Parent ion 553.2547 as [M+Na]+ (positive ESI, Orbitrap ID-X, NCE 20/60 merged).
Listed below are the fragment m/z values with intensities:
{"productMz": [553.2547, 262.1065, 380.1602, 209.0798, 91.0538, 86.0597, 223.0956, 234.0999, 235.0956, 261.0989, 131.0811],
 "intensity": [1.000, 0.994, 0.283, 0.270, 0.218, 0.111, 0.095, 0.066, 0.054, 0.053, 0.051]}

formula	C30H30N10
groups	tertiary amine; benzene ring
smiles	c1ccc(Cn2cc(CN(Cc3cn(Cc4ccccc4)nn3)Cc3cn(Cc4ccccc4)nn3)nn2)cc1
